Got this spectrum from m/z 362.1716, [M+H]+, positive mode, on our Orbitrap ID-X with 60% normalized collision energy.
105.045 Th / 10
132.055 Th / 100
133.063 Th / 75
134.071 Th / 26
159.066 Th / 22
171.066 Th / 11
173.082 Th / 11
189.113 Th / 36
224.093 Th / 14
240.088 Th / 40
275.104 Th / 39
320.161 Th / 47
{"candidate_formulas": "C24H21F2N (+0.3 ppm), C19H19N7O (-2.2 ppm), C10H27N5O7S (+3.3 ppm); 31 CHNOPSFCl formulas within 5 ppm", "formula": "C19H19N7O", "fragments": "320.161 C17H18N7+; 275.104 C15H11N6+; 240.088 C12H10N5O+; 133.063 C7H7N3+; 132.055 C7H6N3+", "rdbe": "14", "smiles": "CCn1cc(C2CC(=O)Nc3c2c(C)nn3-c2nc3ccccc3[nH]2)cn1", "name": "1-(1H-1,3-BENZODIAZOL-2-YL)-4-(1-ETHYL-1H-PYRAZOL-4-YL)-3-METHYL-1H,4H,5H,6H,7H-PYRAZOLO[3,4-B]PYRIDIN-6-ONE"}
